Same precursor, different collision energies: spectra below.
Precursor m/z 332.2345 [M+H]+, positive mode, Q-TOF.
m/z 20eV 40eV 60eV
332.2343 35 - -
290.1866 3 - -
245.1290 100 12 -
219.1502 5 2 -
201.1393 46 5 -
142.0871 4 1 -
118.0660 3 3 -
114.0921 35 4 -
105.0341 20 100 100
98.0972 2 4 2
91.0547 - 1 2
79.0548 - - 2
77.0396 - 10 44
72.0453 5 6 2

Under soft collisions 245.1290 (C14H17N2O2+) leads; under hard collisions 105.0341 (C7H5O+) leads.
FRAGMENTS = 245.1290 C14H17N2O2+, 201.1393 C13H17N2+, 114.0921 C6H12NO+, 105.0341 C7H5O+, 77.0396 C6H5+
FORMULA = C19H29N3O2
NAME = N-ethyl-3-[(phenylformamido)methyl]-N-(propan-2-yl)piperidine-1-carboxamide
SMILES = CCN(C(=O)N1CCCC(CNC(=O)c2ccccc2)C1)C(C)C
